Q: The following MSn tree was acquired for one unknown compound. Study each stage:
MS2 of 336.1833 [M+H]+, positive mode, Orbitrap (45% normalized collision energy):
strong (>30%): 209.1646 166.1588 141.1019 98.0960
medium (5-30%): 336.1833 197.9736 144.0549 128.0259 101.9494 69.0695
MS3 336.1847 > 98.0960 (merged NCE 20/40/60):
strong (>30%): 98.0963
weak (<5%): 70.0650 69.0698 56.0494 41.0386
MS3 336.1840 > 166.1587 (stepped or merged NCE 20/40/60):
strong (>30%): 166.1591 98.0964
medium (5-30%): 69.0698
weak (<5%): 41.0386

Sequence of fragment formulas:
C18H27ClN3O+ -(C12H15ClN2O)-> C6H12N+
C18H27ClN3O+ -(C7H7ClN2O)-> C11H20N+
Q: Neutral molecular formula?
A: C18H26ClN3O
Q: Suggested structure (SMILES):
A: O=C(NCC1CCN(C2CCCC2)CC1)Nc1ccccc1Cl
